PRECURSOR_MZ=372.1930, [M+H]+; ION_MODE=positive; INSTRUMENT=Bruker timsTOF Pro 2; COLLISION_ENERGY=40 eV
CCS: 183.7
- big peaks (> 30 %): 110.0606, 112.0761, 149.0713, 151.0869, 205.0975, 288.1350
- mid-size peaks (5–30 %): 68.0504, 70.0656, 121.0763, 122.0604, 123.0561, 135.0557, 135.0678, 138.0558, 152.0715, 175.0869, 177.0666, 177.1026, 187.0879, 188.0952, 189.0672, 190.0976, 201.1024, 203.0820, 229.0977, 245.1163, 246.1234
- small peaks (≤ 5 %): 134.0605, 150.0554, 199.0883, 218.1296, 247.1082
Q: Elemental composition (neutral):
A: C20H25N3O4
Q: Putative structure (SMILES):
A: Cc1noc(C)c1CC(=O)Nc1ccc2c(c1)N(C(=O)C(C)(C)C)CCO2
